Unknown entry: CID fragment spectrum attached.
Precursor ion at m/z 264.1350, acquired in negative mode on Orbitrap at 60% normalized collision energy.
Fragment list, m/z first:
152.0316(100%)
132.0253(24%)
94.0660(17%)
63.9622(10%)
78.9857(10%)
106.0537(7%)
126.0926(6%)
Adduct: [M-H]-
Formula: C13H19N3O3
Smiles: Cn1cc(C2C(C(=O)O)CC(=O)N2C(C)(C)C)cn1
